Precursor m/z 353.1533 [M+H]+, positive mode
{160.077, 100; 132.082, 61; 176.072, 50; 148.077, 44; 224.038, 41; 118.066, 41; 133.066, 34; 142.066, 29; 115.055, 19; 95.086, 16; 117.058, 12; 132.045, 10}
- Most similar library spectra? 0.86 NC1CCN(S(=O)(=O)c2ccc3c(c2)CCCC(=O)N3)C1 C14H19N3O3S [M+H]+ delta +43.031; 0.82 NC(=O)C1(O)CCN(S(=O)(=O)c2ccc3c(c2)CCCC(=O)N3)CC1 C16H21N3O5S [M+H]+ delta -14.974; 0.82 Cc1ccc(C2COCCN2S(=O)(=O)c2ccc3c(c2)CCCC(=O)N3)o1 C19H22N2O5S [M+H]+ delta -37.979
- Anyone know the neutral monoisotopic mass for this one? 352.1457
- Formula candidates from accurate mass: C15H18F2N6O2 (+0.3 ppm), C17H21F5O2 (-0.4 ppm), C17H24N2O4S (+1.0 ppm), C15H29O5PS (-3.7 ppm), C13H24N2O9 (-6.1 ppm); 69 CHNOPSFCl formulas within 10 ppm
- Formula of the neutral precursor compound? C17H24N2O4S
- Annotated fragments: 224.038 C10H10NO3S+; 160.077 C10H10NO+; 148.077 C9H10NO+; 142.066 C10H8N+; 132.082 C9H10N+; 118.066 C8H8N+; 115.055 C9H7+; 95.086 C7H11+
- Identify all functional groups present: lactam; sulfonamide; benzene ring
- Name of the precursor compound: N-[(4,4-dimethyloxolan-2-yl)methyl]-2-oxo-2,3,4,5-tetrahydro-1H-1-benzazepine-7-sulfonamide
- Inferred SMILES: CC1(C)COC(CNS(=O)(=O)c2ccc3c(c2)CCCC(=O)N3)C1
- MS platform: Bruker timsTOF Pro 2
- CE: 40 eV
- Collision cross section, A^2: 195.9
